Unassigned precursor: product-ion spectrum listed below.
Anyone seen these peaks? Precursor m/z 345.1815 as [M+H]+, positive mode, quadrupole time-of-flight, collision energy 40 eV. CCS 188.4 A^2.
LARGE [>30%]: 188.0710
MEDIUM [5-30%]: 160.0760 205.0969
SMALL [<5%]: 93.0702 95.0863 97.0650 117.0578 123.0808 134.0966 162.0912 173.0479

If [M+H]+ is correct, the neutral compound is 345.1815 - 1.0073 = 344.1742 Da.
Tolerance 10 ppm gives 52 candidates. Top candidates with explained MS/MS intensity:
C19H24N2O4 +1.8 ppm, 100%
C9H22F2N8O4 +3.0 ppm, 93%
C17H21FN6O -5.4 ppm, 98%
Note: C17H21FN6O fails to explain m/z 173.0479, but C19H24N2O4 accounts for it as C10H7NO2+.
The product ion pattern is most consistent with C19H24N2O4 (mass error +1.8 ppm, RDBE 9).
Annotated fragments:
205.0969 C11H13N2O2+, loss of C8H12O2
188.0710 C11H10NO2+, loss of C8H15NO2
160.0760 C10H10NO+, loss of C9H15NO3
Proposed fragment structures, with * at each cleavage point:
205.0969 *NC(=O)c1ccc2c(c1)C(C)(C)C(=O)N2
188.0710 *C(=O)c1ccc2c(c1)C(C)(C)C(=O)N2
160.0760 *c1ccc2c(c1)C(C)(C)C(=O)N2
It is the C19H24N2O4 compound drawn as CC1(C)C(=O)Nc2ccc(C(=O)NC3CCOC34CCOCC4)cc21.
Remember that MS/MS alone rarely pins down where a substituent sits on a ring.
